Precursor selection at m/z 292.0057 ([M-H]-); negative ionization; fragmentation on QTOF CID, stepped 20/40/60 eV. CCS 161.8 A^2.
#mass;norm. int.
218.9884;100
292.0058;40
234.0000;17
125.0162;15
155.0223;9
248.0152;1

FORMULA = C10H12ClNO5S
SMILES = COc1cc(C)c(S(=O)(=O)NCC(=O)O)cc1Cl
